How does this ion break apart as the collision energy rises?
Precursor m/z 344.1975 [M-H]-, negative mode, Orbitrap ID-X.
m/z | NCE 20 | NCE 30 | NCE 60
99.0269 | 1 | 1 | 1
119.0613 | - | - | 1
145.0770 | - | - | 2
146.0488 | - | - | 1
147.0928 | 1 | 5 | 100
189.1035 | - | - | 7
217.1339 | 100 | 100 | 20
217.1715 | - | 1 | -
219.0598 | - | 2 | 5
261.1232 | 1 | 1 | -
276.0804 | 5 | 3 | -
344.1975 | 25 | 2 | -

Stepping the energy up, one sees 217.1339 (C13H17N2O-) lose its lead to 147.0928 (C9H11N2-).
What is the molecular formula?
C19H27N3O3
SMILES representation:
CC(C)C(=O)N1CCCc2ccc(NC(=O)NCC3CCCO3)cc21
